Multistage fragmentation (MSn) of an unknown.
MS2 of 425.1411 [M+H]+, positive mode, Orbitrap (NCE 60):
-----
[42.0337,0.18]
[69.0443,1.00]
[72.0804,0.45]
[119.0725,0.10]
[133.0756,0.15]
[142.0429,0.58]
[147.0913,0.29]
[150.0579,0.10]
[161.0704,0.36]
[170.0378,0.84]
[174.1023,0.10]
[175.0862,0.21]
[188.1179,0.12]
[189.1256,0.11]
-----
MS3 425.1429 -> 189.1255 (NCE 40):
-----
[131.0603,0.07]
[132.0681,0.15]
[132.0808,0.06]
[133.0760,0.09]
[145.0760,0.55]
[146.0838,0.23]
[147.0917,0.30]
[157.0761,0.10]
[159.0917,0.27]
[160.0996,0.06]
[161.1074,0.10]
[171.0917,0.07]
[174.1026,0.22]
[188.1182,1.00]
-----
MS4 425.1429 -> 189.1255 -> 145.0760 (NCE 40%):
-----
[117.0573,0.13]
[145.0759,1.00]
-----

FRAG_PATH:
C17H25N6O3S2+ -(C6H10N3O3S2)-> C11H15N3+ -(C2H6N)-> C9H9N2+
{"formula": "C17H24N6O3S2", "smiles": "c1cccc(N2CCN(S(C)(=O)=O)CC2)c1NC(=O)CSc1nnc(C)n1C", "name": "2-[(4,5-dimethyl-4H-1,2,4-triazol-3-yl)sulfanyl]-N-{2-[4-(methylsulfonyl)-1-piperazinyl]phenyl}acetamide"}
